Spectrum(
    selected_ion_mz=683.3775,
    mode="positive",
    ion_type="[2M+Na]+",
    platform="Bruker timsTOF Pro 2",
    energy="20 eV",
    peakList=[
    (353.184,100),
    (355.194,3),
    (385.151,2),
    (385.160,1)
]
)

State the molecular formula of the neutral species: C19H26N2O3.
